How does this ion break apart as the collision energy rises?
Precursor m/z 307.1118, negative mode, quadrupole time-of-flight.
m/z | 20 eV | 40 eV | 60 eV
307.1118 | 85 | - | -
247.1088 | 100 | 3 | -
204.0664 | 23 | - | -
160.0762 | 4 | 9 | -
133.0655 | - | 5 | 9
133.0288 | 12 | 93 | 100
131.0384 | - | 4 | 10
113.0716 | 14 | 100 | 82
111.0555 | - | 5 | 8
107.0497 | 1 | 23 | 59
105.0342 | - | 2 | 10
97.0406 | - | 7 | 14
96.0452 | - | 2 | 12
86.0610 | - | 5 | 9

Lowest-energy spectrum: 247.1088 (C13H15N2O3-) on top. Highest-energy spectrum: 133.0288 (C8H5O2-) on top.
- What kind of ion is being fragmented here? [M-H]-
- Peak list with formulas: 247.1088 C13H15N2O3-, 204.0664 C11H10NO3-, 133.0288 C8H5O2-, 131.0384 C8H5NO-, 113.0716 C5H9N2O-, 107.0497 C7H7O-, 97.0406 C4H5N2O-, 96.0452 C5H6NO-
- Composition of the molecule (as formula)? C15H20N2O3S
- Structural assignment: CC(NC(=O)Cc1ccccc1O)C(=O)N1CCSCC1
- What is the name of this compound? 2-(2-hydroxyphenyl)-N-[1-oxo-1-(thiomorpholin-4-yl)propan-2-yl]acetamide
